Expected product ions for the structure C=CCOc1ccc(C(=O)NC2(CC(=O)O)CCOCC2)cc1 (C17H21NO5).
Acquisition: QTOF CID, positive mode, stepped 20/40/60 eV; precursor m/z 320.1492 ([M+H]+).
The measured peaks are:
strong (>30%): 161.0607
medium (5-30%): 121.0294 105.0704
weak (<5%): 119.0500 178.0872 91.0551
